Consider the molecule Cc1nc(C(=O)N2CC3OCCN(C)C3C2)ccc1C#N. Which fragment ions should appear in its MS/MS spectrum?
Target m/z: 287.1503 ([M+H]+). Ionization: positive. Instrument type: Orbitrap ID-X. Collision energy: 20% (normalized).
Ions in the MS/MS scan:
{58.065, 0.29} <C3H8N+>
{76.076, 0.47} <C3H10NO+>
{86.060, 0.08} <C4H8NO+>
{98.084, 0.02} <C5H10N2+>
{114.091, 0.10} <C6H12NO+>
{126.091, 0.19} <C7H12NO+>
{135.055, 0.06} <C7H7N2O+>
{163.050, 0.27}
{174.066, 0.04} <C9H8N3O+>
{212.082, 0.85} <C12H10N3O+>
{243.124, 0.02} <C13H15N4O+>
{287.150, 1.00} <C15H19N4O2+>
